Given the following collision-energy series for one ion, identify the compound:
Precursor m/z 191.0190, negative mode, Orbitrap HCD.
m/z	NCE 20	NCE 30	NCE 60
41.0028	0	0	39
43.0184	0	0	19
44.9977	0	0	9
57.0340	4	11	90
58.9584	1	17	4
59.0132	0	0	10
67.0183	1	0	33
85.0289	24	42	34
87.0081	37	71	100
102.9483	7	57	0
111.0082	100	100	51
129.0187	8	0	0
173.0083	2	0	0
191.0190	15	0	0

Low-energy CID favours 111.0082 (C5H3O3-), whereas high-energy CID favours 87.0081 (C3H3O3-).
Adduct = [M-H]-
Fragments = 111.0082 C5H3O3-, 87.0081 C3H3O3-, 85.0289 C4H5O2-, 67.0183 C4H3O-, 57.0340 C3H5O-, 43.0184 C2H3O-, 41.0028 C2HO-
Formula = C6H8O7
Np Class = Fatty acids > Fatty Acids and Conjugates > Hydroxy fatty acids
Name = citric acid
Smiles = O=C(O)CC(O)(CC(=O)O)C(=O)O
